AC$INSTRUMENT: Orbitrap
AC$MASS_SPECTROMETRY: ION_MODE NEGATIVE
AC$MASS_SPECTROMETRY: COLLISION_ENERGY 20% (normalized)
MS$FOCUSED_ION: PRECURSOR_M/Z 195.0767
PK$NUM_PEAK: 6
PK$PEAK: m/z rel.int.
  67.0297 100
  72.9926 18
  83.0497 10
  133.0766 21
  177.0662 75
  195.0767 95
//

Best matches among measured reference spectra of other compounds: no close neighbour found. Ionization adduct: [M-H]-. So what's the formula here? C9H12N2O3. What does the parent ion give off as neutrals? H2O (water) to 177.0662. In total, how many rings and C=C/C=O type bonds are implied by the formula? 5. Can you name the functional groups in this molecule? carboxylic acid, imidazole. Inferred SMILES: OC(=O)C1CCC(Cn2ccnc2)O1.
